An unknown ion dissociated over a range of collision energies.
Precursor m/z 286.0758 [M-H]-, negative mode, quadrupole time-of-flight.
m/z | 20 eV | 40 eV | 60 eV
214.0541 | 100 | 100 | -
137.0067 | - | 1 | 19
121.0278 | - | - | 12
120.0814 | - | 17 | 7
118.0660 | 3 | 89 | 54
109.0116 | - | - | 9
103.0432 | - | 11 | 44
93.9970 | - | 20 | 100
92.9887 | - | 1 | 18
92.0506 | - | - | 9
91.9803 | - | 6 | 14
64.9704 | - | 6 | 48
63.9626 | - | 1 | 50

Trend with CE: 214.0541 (C9H12NO3S-) dominant early, 93.9970 (CH4NO2S-) dominant late.
Which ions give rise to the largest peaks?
214.0541 C9H12NO3S-; 137.0067 C7H5OS-; 93.9970 CH4NO2S-; 92.9887 CH3NO2S-; 91.9803 CH2NO2S-; 64.9704 HO2S-; 63.9626 O2S-
Formula:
C12H17NO5S
SMILES:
COCc1ccc(S(=O)(=O)N(C)CCC(=O)O)cc1
